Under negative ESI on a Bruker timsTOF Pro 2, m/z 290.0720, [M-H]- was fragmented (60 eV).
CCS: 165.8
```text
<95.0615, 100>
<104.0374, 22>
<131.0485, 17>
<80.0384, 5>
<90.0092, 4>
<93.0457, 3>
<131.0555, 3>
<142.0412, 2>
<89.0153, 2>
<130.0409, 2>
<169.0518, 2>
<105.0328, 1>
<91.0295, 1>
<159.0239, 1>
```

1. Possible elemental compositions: C12H13N5O2S (+1.0 ppm), C9H17ClF3N3S (+3.1 ppm), C11H15ClF5N (-7.0 ppm); 41 CHNOPSFCl formulas within 10 ppm
2. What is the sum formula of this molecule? C12H13N5O2S
3. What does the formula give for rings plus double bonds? 9
4. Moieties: aniline nitrogen; sulfonamide; benzene ring; pyrazole
5. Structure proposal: Cc1nn(C)cc1S(=O)(=O)Nc1cccc2[nH]ncc12
